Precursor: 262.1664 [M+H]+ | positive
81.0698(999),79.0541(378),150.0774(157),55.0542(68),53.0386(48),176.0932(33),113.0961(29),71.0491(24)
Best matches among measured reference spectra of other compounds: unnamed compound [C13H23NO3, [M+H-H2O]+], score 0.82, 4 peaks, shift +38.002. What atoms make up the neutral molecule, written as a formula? C13H19N5O. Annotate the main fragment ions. 176.0932 C8H10N5+; 150.0774 C6H8N5+; 81.0698 C6H9+; 79.0541 C6H7+; 55.0542 C4H7+; 53.0386 C4H5+. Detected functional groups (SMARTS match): methoxy, pyrazole, pyrimidine. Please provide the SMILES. COC1CC(Nc2ncnc3c2cnn3C)C1(C)C. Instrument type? Orbitrap ID-X. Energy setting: NCE 45.
